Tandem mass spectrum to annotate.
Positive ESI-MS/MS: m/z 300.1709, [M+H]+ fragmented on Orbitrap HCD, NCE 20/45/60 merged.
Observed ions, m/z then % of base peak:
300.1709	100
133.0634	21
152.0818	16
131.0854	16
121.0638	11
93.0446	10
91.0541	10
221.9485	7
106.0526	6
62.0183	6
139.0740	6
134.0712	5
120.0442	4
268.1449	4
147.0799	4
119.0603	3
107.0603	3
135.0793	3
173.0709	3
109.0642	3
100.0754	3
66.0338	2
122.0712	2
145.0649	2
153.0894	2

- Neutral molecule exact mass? 299.1634
- Loss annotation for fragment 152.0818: C10H12O
- Substructure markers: 91.0541 = benzyl/tropylium
- Proposed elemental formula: C17H21N3O2
- Equivalents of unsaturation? 9
- Functional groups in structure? methoxy; benzene ring; pyrrolidine; pyrimidine
- Which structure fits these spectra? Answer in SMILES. COCc1cc(N2CCC(c3ccccc3OC)C2)ncn1
